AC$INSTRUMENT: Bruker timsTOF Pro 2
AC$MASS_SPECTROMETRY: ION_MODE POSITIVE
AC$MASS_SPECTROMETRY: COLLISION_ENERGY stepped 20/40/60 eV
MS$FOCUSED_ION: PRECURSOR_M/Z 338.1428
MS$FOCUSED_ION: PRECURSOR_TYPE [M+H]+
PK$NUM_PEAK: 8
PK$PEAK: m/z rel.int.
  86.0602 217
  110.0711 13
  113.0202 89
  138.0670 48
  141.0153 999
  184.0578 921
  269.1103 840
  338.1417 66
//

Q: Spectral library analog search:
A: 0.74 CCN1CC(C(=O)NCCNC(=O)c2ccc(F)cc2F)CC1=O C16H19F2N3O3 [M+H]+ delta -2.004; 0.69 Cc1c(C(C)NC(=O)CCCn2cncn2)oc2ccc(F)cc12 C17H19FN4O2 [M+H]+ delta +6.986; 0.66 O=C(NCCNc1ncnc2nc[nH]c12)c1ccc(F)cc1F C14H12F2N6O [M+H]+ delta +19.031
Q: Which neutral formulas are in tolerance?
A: C7H19ClF3N9O (+0.6 ppm), C15H17F2N5O2 (+1.5 ppm), C21H15N5 (+8.2 ppm); 50 CHNOPSFCl formulas within 10 ppm
Q: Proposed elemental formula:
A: C15H17F2N5O2
Q: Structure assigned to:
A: N-{2-[(2,4-difluorophenyl)formamido]ethyl}-4-(1H-1,2,4-triazol-1-yl)butanamide
Q: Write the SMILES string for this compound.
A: n1cnn(CCCC(=O)NCCNC(=O)c2ccc(F)cc2F)c1
